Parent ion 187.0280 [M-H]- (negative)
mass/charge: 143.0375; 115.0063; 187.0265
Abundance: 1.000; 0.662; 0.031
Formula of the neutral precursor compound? C7H9ClN2O2. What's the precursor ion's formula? C7H8ClN2O2-. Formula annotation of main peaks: 143.0375 C6H8ClN2-; 115.0063 C4H4ClN2-. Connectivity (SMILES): CCn1ncc(Cl)c1CC(=O)O. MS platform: Orbitrap ID-X. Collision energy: NCE 15.
